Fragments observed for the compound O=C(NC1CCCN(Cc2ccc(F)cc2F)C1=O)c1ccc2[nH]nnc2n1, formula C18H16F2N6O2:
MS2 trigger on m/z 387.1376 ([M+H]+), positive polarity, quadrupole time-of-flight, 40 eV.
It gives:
strong (>30%):
127.0360
medium (5-30%):
225.0965 / 224.0889 / 196.0939 / 119.0248
weak (<5%):
241.1154 / 223.1049 / 70.0654
CCS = 191.7
